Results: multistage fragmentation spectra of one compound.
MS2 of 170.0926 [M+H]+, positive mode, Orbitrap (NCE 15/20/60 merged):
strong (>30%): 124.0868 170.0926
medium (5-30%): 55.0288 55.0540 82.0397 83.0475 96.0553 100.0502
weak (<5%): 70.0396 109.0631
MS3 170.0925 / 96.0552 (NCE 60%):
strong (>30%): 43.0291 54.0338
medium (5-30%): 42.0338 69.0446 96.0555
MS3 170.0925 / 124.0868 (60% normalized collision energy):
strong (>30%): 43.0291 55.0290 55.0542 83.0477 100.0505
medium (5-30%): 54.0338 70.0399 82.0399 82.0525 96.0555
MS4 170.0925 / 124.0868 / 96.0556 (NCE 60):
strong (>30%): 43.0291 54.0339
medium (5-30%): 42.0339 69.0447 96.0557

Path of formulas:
C7H12N3O2+, minus C3H6O2 gives C4H6N3+
C7H12N3O2+, minus CH2O2 gives C6H10N3+, minus C2H4 gives C4H6N3+
1. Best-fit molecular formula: C7H11N3O2
2. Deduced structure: CC(C)C(C(=O)O)c1ncn[nH]1
